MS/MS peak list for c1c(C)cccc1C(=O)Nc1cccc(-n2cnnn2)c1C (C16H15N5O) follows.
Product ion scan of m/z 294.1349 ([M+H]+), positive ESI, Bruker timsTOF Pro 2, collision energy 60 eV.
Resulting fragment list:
strong (>30%): 91.055
medium (5-30%): 65.039 119.050
weak (<5%): 146.072 77.039 119.061
